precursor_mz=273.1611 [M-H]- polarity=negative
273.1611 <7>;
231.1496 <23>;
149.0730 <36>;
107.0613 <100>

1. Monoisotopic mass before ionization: 274.1681
2. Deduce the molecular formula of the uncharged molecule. C16H22N2O2
3. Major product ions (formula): 231.1496 C14H19N2O-, 149.0730 C8H9N2O-, 107.0613 C6H7N2-
4. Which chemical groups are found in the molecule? amide; benzene ring
5. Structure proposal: CC(=O)Nc1cccc(NC(=O)CC2CCCCC2)c1
6. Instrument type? Bruker timsTOF Pro 2
7. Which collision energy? 40 eV
8. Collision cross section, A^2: 183.7
